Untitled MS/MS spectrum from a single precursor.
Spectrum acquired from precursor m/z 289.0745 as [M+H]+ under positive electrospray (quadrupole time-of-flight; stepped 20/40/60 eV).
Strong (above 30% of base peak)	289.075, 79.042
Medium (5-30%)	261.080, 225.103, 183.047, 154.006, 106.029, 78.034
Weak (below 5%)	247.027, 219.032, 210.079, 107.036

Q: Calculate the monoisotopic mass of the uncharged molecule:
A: 288.0666
Q: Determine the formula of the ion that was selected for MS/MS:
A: C15H14ClN2O2+
Q: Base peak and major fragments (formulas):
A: 261.080 C14H14ClN2O+, 225.103 C14H13N2O+, 106.029 C6H4NO+, 79.042 C5H5N+, 78.034 C5H4N+
Q: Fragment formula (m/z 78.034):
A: C5H4N+
Q: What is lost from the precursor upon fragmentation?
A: CO (carbon monoxide) to 261.080
Q: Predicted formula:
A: C15H13ClN2O2
Q: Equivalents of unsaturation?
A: 10
Q: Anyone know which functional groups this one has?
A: amide; benzene ring; pyridine; aryl chloride
Q: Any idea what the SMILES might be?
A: c1cc(Cl)c2c(c1)N(C(=O)c1ccncc1)CC(C)O2
Q: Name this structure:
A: 8-chloro-2-methyl-4-(pyridine-4-carbonyl)-3,4-dihydro-2H-1,4-benzoxazine
